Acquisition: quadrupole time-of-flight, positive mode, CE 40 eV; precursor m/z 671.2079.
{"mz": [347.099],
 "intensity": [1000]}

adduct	[2M+Na]+
formula	C16H15F3N2O2
